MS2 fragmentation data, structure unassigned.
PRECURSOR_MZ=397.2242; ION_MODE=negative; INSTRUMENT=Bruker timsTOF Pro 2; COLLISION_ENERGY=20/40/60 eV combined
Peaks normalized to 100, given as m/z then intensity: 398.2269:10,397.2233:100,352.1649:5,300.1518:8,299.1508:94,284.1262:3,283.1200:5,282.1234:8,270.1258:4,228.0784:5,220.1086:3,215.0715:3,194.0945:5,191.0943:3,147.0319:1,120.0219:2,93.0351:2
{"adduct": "[M-H]-", "formula": "C22H30N4O3", "smiles": "COc1ccc(C(=O)Nc2c[nH]nc2C2CCCN(C(=O)CCC(C)C)C2)cc1"}
